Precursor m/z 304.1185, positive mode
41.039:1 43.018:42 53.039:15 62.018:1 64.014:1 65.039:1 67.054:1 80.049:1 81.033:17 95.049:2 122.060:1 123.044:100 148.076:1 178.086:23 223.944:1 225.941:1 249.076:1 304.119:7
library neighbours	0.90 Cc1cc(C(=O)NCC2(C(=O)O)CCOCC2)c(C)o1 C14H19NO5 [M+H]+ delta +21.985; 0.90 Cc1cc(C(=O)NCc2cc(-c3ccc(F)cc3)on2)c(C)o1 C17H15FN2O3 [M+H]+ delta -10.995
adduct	[M+H]+
candidate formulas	C8H19ClFN5O4 (+0.9 ppm), C16H17NO5 (+1.8 ppm), C13H18FNO6 (-2.0 ppm), C17H13N5O (-2.6 ppm), C8H21N3O7S (+4.0 ppm); 18 CHNOPSFCl formulas within 5 ppm
formula	C16H17NO5
precursor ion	C16H18NO5+
groups	amide, furan
smiles	Cc1cc(C(=O)N2CC(Oc3cc(C)oc(=O)c3)C2)c(C)o1
instrument	Orbitrap ID-X, MSn scans merged into one pseudo-MS2
collision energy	stepped or merged NCE 15/20/40/60
